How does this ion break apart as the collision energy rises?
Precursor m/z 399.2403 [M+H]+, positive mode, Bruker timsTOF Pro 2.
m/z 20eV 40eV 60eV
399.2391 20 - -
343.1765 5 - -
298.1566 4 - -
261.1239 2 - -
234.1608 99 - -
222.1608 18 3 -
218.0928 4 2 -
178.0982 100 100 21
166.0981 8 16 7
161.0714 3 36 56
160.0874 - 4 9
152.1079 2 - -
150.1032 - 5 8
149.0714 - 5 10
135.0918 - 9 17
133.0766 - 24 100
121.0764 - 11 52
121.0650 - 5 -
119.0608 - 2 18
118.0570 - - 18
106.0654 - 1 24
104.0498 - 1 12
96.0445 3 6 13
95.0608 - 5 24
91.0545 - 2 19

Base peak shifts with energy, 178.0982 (C9H12N3O+) first, then 133.0766 (C8H9N2+) at the top of the ramp.
Which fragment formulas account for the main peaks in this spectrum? 234.1608 C13H20N3O+, 222.1608 C12H20N3O+, 178.0982 C9H12N3O+, 166.0981 C8H12N3O+, 161.0714 C9H9N2O+, 149.0714 C8H9N2O+, 135.0918 C8H11N2+, 133.0766 C8H9N2+. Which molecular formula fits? C22H30N4O3. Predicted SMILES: Cc1ccccc1OCC(=O)NCC1CC(=O)N(C(C)(C)C)C1c1cnn(C)c1.
